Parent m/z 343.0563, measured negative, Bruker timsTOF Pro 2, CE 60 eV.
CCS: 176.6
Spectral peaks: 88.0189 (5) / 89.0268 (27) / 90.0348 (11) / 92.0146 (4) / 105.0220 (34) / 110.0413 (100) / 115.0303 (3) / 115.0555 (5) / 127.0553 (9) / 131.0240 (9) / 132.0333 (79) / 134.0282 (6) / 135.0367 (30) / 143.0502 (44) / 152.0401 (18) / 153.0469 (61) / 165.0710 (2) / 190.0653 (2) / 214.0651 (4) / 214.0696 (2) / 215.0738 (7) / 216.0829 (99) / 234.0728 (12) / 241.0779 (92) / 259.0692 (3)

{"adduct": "[M-H]-", "neutral_mass": "344.0631", "precursor_ion": "C17H12FN2O3S-", "fragments": "153.0469 C7H6FN2O-; 135.0367 C7H4FN2-; 132.0333 C7H4N2O-; 131.0240 C7H3N2O-; 127.0553 C10H7-; 110.0413 C6H5FN-; 90.0348 C6H4N-; 89.0268 C6H3N-", "formula": "C17H13FN2O3S", "rdbe": "12", "groups": "amide, aniline nitrogen, sulfonamide, benzene ring, aryl fluoride", "smiles": "c12ccccc1c(S(=O)(=O)Nc1ccc(C(N)=O)cc1F)ccc2"}
